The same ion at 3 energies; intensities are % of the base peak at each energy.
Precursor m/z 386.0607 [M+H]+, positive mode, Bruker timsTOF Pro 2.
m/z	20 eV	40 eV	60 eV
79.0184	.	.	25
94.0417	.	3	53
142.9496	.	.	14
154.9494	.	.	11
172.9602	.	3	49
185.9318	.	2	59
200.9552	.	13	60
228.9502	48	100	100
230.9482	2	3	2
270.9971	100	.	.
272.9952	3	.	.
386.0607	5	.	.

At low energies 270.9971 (C11H12BrO3+) dominates the spectrum; 228.9502 (C8H6BrO3+) does so at high energies.
FORMULA	C16H20BrNO5
NAME	(2R)-1-(3-bromo-5-methoxy-4-propoxybenzoyl)pyrrolidine-2-carboxylic acid
SMILES	CCCOc1c(Br)cc(C(=O)N2CCCC2C(=O)O)cc1OC
